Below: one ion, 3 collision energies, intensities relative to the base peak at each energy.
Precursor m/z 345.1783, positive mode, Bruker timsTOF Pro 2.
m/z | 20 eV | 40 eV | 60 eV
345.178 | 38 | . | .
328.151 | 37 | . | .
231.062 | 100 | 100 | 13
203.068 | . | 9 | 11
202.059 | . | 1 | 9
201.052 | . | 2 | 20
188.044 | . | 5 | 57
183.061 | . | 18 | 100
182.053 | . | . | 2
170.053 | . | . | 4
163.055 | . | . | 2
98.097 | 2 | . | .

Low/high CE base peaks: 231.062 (C14H9F2O+) / 183.061 (C13H8F+).
- Ion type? [M+H]+
- Write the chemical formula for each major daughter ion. 328.151 C20H20F2NO+, 231.062 C14H9F2O+, 203.068 C13H9F2+, 201.052 C13H7F2+, 188.044 C12H6F2+, 183.061 C13H8F+
- Empirical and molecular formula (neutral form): C20H22F2N2O
- Output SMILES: Cc1cc(F)ccc1-c1ccc(C(=O)N2CCC(N)CC2C)cc1F
